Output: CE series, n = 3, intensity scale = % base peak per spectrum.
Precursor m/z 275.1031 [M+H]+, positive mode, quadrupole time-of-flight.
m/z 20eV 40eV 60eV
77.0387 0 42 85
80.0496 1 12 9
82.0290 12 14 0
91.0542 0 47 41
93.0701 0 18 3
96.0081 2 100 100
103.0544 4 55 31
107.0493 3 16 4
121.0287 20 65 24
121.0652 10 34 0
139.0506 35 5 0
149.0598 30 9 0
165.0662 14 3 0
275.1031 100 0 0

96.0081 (C4H2NO2+) becomes the base peak at high energy, while 275.1031 (C14H15N2O4+) holds that role at low energy.
FRAGMENTS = 165.0662 C8H9N2O2+, 149.0598 C9H9O2+, 139.0506 C6H7N2O2+, 121.0652 C8H9O+, 121.0287 C7H5O2+, 107.0493 C7H7O+, 103.0544 C8H7+, 96.0081 C4H2NO2+
FORMULA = C14H14N2O4
SMILES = c1(C(=O)N(C)CC2COc3ccccc3O2)ccon1
